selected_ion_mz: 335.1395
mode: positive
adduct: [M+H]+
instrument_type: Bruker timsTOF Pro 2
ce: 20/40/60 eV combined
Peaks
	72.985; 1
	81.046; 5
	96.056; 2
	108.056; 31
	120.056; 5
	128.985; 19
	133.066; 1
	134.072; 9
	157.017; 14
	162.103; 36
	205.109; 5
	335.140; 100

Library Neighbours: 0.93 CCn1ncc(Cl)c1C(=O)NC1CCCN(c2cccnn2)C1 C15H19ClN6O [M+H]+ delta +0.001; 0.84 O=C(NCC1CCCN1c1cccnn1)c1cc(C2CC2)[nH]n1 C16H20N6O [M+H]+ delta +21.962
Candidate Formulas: C15H19ClN6O (+4.0 ppm), C9H20F2N4O7 (+6.6 ppm), C10H19ClF4N6 (+7.9 ppm); 63 CHNOPSFCl formulas within 10 ppm
Formula: C15H19ClN6O
Smiles: CCn1ncc(Cl)c1C(=O)NCC1CCCN1c1cccnn1
